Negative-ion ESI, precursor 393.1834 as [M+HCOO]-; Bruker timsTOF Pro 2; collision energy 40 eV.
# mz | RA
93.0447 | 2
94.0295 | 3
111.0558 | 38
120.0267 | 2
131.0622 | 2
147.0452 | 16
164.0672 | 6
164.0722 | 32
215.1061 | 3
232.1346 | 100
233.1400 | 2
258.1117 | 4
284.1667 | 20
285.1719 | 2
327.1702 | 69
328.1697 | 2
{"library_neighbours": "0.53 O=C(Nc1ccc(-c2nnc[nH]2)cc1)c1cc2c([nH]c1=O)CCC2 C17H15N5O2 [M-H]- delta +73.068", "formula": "C19H25FN2O3", "fragments": "327.1702 C19H23N2O3-, 232.1346 C14H18NO2-, 164.0722 C9H10NO2-, 147.0452 C9H7O2-, 111.0558 C5H7N2O-", "rdbe": "8", "groups": "amide; benzene ring; pyrrolidine", "smiles": "NC(=O)C1CC(F)CN1C(=O)CCc1cccc(OC2CCCC2)c1"}
